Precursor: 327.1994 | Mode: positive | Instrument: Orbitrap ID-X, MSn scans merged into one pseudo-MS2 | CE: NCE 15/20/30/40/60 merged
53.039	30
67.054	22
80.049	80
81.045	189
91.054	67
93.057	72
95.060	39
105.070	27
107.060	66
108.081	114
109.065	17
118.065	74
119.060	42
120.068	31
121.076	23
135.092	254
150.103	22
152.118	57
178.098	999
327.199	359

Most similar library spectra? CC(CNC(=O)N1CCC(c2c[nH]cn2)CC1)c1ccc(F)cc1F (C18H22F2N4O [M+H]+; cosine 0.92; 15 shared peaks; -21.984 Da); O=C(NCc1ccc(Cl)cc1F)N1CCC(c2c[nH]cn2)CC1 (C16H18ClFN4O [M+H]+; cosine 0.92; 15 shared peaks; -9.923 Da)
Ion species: [M+H]+
Write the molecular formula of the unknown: C16H24F2N4O
Peak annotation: 178.098 C9H12N3O+, 135.092 C8H11N2+, 108.081 C7H10N+, 81.045 C4H5N2+, 80.049 C5H6N+
Substructure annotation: urea, piperidine, imidazole
Structure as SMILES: FC1(F)CCCCC1CNC(=O)N1CCC(c2cnc[nH]2)CC1
